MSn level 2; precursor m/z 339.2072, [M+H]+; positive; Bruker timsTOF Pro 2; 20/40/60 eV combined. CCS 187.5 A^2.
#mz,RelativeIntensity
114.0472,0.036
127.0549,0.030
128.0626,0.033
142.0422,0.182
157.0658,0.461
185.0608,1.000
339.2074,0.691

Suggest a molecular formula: C21H26N2O2. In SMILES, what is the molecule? c1(C(=O)N2CCCC(C3CCNC3)C2)ccc2cc(OC)ccc2c1. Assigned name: 1-(6-methoxynaphthalene-2-carbonyl)-3-(pyrrolidin-3-yl)piperidine.
